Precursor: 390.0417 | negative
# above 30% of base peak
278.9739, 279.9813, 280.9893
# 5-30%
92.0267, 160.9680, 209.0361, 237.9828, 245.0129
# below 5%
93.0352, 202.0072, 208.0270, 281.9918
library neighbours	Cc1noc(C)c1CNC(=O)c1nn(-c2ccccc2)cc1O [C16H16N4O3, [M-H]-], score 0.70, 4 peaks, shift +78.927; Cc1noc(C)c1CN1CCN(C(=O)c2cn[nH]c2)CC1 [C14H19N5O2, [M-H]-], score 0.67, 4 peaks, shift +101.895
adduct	[M-H]-
neutral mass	391.0490
formula	C18H15Cl2N3O3
precursor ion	C18H14Cl2N3O3-
groups	amide; benzene ring; pyridine; aryl chloride
smiles	Cc1noc(C)c1COc1cccc(C(=O)Nc2cc(Cl)c(Cl)cn2)c1
instrument	Bruker timsTOF Pro 2
collision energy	40 eV
ccs	191.1
